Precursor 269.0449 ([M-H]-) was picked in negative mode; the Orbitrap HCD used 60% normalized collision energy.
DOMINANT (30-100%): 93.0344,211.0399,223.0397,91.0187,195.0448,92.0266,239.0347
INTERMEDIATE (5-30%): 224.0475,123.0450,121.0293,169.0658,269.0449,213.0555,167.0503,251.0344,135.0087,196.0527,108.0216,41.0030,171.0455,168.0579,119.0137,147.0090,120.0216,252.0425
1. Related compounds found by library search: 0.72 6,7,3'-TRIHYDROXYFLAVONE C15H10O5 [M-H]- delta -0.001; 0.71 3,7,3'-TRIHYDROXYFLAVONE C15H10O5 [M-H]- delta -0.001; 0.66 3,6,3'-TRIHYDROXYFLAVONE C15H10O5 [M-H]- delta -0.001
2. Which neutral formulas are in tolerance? C13H12F2O2S (-1.6 ppm), C15H10O5 (-2.4 ppm), C16H11FOS (+2.6 ppm), C6H9F3N6OS (+4.1 ppm), C6H12F2N6S2 (-4.1 ppm); 18 CHNOPSFCl formulas within 5 ppm
3. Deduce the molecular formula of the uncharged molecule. C15H10O5
4. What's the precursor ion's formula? C15H9O5-
5. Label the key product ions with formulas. 223.0397 C14H7O3-; 93.0344 C6H5O-; 91.0187 C6H3O-
6. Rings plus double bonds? 11
7. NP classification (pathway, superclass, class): Shikimates and Phenylpropanoids > Flavonoids > Flavonols
8. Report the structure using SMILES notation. O=c1c(O)c(-c2ccc(O)cc2)oc2cc(O)ccc12
9. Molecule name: 3,7,4'-Trihydroxyflavone
10. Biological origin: Pterocarpus marsupium, Dorycnium pentaphyllum and 3 more
